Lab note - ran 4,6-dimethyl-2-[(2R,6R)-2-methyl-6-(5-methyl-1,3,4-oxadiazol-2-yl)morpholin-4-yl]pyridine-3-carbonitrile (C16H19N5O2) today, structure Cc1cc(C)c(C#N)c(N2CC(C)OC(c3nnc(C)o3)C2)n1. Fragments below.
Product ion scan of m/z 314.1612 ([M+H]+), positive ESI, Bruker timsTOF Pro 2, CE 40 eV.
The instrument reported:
127.051, 39 C5H7N2O2+; 131.061, 83 C8H7N2+; 133.077, 62 C8H9N2+; 146.084, 40 C9H10N2+; 147.083, 150; 148.088, 145 C8H10N3+; 149.072, 57 C8H9N2O+; 160.088, 536 C9H10N3+; 161.108, 244 C10H13N2+; 162.107, 39; 171.092, 54 C11H11N2+; 172.089, 252 C10H10N3+; 173.096, 219; 187.106, 92; 188.119, 999 C11H14N3+; 200.083, 31 C11H10N3O+; 200.119, 34 C12H14N3+; 202.135, 188 C12H16N3+; 212.119, 84 C13H14N3+; 230.129, 156 C13H16N3O+
